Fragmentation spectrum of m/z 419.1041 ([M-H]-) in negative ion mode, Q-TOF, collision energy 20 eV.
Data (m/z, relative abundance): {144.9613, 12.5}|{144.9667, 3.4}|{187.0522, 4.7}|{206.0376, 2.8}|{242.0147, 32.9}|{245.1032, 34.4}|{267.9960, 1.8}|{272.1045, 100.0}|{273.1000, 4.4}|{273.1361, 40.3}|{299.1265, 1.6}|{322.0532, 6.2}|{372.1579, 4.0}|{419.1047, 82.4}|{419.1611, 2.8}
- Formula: C20H22Cl2N4O2
- Best-matching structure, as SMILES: O=C(NCc1cnc2n1CCCC2)C1CCCN1C(=O)c1cc(Cl)cc(Cl)c1
